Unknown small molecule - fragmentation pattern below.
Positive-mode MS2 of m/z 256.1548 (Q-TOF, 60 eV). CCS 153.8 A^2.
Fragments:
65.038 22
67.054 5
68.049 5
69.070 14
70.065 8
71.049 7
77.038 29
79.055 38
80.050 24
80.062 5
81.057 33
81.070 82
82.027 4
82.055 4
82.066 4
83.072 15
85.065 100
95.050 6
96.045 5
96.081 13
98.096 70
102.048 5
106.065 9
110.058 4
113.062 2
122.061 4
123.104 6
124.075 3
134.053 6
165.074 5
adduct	[M+H]+
neutral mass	255.1471
precursor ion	C13H22NO4+
formula	C13H21NO4
rdbe	4
smiles	CC1CCOC1C(=O)N1CC(C)C(C)(C(=O)O)C1
